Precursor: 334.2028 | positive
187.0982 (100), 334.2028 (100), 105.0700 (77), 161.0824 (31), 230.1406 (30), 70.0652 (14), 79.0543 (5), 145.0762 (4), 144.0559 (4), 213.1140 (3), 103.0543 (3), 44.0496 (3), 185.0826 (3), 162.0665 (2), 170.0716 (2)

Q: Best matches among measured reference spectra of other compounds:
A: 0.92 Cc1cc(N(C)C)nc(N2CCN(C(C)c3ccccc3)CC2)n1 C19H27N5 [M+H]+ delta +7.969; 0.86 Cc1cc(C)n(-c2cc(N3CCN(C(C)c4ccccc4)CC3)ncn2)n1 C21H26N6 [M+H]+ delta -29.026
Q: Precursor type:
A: [M+H]+
Q: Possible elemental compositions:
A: C20H23N5 (+0.5 ppm), C16H28FNO5 (+1.1 ppm), C9H26ClF2N9 (-3.8 ppm); 9 CHNOPSFCl formulas within 5 ppm
Q: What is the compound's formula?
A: C20H23N5
Q: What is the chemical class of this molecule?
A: Organoheterocyclic compounds > Diazinanes > Piperazines
Q: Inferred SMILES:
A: CC(Nc1nc(N2CCNCC2)nc2ccccc12)c1ccccc1
Q: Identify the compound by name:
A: N-[(1S)-1-phenylethyl]-2-piperazin-1-ylquinazolin-4-amine
Q: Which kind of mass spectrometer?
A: Orbitrap ID-X
Q: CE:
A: stepped or merged NCE 20/45/60
